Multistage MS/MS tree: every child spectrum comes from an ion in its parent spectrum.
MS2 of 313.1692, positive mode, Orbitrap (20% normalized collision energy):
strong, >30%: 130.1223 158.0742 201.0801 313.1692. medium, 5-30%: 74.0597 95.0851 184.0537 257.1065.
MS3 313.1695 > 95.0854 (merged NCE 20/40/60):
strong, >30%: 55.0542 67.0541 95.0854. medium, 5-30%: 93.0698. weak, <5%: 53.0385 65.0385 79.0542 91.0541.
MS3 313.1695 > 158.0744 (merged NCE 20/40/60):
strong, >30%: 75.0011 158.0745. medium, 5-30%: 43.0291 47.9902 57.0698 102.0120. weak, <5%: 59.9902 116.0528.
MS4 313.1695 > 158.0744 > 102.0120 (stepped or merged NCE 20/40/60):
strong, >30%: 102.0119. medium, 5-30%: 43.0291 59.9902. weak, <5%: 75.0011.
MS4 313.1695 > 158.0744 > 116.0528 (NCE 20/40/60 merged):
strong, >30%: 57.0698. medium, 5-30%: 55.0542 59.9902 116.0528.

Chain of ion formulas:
C14H25N4O2S+ -(C7H14N4O2S)-> C7H11+
C14H25N4O2S+ -(C8H13NO2)-> C6H12N3S+ -(C4H8)-> C2H4N3S+
C14H25N4O2S+ -(C8H13NO2)-> C6H12N3S+ -(CH2N2)-> C5H10NS+
ADDUCT	[M+H]+
FORMULA	C14H24N4O2S
SMILES	CC1(C)CC(NC(=O)Nc2nnc(C(C)(C)C)s2)CCO1
